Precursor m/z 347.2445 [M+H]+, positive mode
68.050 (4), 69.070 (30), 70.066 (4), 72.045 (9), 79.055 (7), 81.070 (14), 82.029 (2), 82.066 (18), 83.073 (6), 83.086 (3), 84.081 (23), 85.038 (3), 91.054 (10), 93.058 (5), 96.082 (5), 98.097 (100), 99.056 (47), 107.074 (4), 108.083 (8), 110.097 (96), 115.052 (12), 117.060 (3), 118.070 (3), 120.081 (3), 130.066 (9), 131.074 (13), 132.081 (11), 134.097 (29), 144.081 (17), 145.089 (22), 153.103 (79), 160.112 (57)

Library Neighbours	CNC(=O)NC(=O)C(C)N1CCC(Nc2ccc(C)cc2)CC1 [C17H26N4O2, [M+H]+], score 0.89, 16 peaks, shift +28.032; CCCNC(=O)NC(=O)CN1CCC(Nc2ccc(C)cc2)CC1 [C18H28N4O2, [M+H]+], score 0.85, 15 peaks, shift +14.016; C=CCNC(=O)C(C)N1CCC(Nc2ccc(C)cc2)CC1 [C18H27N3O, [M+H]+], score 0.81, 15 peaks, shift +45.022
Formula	C19H30N4O2
Fragments	153.103 C8H13N2O+; 110.097 C7H12N+; 98.097 C6H12N+
Diagnostic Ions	84.081 = tetrahydropyridinium (piperidine type)
Smiles	Cc1ccccc1NC1CCN(C(C)C(=O)NC(=O)NC(C)C)CC1
Instrument	Bruker timsTOF Pro 2
Collision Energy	60 eV
Ccs	193.6
